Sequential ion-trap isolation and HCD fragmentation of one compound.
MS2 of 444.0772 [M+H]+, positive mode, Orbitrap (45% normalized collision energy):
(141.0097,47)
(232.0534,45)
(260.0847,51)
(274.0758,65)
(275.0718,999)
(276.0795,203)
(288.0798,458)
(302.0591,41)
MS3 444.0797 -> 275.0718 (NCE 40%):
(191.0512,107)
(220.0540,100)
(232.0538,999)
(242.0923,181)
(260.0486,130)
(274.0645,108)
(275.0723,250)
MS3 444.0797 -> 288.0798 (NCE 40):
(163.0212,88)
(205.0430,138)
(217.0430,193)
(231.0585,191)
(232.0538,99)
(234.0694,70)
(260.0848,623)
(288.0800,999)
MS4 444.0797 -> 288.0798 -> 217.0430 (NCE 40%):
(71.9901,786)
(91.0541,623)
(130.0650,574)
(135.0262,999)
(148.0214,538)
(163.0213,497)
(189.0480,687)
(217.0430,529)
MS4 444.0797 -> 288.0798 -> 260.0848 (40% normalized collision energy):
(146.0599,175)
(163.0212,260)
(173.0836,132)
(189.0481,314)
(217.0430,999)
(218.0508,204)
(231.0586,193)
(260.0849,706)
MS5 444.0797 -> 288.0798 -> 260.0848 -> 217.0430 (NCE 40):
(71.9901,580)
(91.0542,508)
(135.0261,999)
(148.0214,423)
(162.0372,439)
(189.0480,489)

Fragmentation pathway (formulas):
C21H19ClN3O4S+ -(C7H5ClO2)-> C14H14N3O2S+ -(C3H5NO)-> C11H9N2OS+
C21H19ClN3O4S+ -(C7H5ClO2)-> C14H14N3O2S+ -(CO)-> C13H14N3OS+ -(C2H5N)-> C11H9N2OS+
formula	C21H18ClN3O4S
smiles	Cc1sc(NC(=O)COc2ccc(Cl)cc2)nc1-c1ccc2c(c1)NC(=O)C(C)O2
